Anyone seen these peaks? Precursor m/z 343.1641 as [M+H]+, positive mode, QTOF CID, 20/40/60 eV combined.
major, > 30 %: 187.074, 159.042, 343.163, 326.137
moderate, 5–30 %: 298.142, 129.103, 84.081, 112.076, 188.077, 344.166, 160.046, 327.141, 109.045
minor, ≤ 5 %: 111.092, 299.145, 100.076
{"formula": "C17H21F3N2O2", "smiles": "CC(C)(C(=O)N1CCCC(C(N)=O)C1)c1cccc(C(F)(F)F)c1"}
